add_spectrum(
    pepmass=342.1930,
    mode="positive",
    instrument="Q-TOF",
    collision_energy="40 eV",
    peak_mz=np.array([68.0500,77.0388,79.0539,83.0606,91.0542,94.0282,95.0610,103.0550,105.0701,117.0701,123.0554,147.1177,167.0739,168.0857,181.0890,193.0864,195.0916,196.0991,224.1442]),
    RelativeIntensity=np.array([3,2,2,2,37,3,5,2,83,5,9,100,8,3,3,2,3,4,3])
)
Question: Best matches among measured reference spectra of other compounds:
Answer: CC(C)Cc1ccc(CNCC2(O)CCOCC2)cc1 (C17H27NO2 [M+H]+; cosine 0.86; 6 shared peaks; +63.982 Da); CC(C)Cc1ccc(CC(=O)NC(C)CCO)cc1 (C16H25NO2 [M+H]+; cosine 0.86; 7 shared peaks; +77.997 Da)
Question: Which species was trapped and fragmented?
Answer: [M+H]+
Question: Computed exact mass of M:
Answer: 341.1852
Question: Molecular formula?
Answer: C18H23N5O2
Question: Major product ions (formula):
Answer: 147.1177 C11H15+, 105.0701 C8H9+, 91.0542 C7H7+
Question: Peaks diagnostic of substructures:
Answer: 91.0542 = benzyl/tropylium; 77.0388 = phenyl
Question: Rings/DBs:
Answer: 10
Question: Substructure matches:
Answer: amide, benzene ring
Question: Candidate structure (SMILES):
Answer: CC(C)Cc1ccc(CC(=O)N2CC(n3cc(C(N)=O)nn3)C2)cc1
